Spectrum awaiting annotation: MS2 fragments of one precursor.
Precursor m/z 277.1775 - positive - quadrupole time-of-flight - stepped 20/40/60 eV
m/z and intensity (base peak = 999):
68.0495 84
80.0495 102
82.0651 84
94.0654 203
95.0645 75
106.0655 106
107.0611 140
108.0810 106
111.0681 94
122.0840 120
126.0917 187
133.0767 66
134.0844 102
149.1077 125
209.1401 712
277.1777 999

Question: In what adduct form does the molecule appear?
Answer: [M+H]+
Question: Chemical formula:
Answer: C13H20N6O
Question: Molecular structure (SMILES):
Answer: C(CN1CC(OC)C(c2cn(C)nn2)C1)n1cccn1
